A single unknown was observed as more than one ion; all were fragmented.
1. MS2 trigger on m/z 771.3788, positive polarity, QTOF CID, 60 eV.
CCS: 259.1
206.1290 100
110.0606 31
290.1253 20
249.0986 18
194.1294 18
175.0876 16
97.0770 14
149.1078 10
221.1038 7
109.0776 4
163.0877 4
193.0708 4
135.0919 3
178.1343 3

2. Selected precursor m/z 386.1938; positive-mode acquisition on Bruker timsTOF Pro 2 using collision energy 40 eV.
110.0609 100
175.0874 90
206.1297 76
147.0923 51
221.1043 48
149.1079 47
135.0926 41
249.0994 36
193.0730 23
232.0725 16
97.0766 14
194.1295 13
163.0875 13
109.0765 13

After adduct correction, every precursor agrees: 385.1858 from 771.3788 as [2M+H]+; 385.1865 from 386.1938 as [M+H]+.
- MolecularFormula: C18H23N7O3
- What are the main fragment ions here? from the [2M+H]+ precursor, 290.1253 C13H16N5O3+, 249.0986 C11H13N4O3+, 206.1290 C11H16N3O+, 194.1294 C10H16N3O+, 110.0606 C6H8NO+
- Give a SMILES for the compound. Cc1c(C2C(CNc3c(C#N)c(=O)n(C)c(=O)n3C)CC(=O)N2C)cnn1C
